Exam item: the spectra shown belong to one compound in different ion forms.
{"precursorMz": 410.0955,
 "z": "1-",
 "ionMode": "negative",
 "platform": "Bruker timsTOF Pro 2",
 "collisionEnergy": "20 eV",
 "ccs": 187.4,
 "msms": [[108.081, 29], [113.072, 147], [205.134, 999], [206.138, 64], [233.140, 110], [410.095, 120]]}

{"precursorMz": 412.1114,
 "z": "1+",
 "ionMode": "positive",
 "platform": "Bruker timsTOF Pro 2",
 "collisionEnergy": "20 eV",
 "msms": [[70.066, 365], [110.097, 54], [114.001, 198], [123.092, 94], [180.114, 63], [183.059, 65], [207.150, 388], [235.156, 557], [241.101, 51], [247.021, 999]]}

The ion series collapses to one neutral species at 411.1028 from 410.0955 as [M-H]-; 411.1041 from 412.1114 as [M+H]+.
Question: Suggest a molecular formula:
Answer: C16H21N5O4S2
Question: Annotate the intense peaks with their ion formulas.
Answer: from the [M-H]- precursor, 233.140 C12H17N4O-; 205.134 C12H17N2O-; 113.072 C5H9N2O-
Question: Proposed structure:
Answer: C#CCCC1(CCNC(=O)C2CCCN2S(=O)(=O)c2sc(=O)[nH]c2C)N=N1
